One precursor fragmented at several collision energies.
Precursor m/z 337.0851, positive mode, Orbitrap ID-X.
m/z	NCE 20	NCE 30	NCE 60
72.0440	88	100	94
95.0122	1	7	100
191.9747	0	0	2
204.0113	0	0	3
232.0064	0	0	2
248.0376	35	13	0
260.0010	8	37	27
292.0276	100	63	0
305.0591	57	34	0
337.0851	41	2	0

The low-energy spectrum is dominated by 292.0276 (C13H10NO5S+), the high-energy spectrum by 95.0122 (C5H3O2+).
- Ion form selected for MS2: [M+H]+
- For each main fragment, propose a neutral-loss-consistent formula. 305.0591 C14H13N2O4S+, 292.0276 C13H10NO5S+, 260.0010 C12H6NO4S+, 248.0376 C12H10NO3S+, 95.0122 C5H3O2+, 72.0440 C3H6NO+
- Neutral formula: C15H16N2O5S
- Structural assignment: O=C(Nc1sc(C(=O)N(C)C)c(C)c1C(=O)OC)c1ccco1
